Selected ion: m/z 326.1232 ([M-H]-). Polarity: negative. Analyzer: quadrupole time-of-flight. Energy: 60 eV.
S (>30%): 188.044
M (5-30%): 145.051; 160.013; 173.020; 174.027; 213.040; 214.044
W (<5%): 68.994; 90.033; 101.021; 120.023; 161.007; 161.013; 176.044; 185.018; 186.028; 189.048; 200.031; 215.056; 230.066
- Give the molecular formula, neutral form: C14H16F3N5O
- Connectivity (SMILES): Cc1c(NC2C=CC(CO)C2)nn2c(C(F)(F)F)nnc2c1C
